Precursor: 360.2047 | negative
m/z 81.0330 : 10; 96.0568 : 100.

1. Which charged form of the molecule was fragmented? [M+HCOO]-
2. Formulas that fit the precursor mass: C9H27ClFN9 (+0.9 ppm), C17H25N5O (+1.9 ppm), C15H30N3O2P (-3.4 ppm); 10 CHNOPSFCl formulas within 10 ppm
3. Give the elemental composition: C17H25N5O
4. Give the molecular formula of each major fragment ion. 96.0568 C4H6N3-
5. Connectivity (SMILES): CCc1nncn1CCNC(=O)NCc1c(C)cc(C)cc1C
6. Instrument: Bruker timsTOF Pro 2
7. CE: 40 eV
8. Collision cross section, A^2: 195.2
